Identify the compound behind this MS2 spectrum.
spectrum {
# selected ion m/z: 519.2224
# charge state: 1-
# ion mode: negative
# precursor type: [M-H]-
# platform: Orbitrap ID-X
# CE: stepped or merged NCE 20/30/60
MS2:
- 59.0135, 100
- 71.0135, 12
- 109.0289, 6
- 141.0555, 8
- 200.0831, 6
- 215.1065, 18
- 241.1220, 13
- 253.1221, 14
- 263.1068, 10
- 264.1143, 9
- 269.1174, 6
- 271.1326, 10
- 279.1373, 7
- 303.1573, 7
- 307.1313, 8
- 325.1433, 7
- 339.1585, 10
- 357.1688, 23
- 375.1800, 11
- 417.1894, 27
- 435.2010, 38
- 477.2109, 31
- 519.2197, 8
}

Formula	C27H36O10
Class	Lipids and lipid-like molecules > Steroids and steroid derivatives > Hydroxysteroids
Smiles	c12c(O)cc(C(C)C)cc1C(O)C(OC(C)=O)C1C(C)(C(=O)OC)C(OC(C)=O)CC(OC(C)=O)C21C
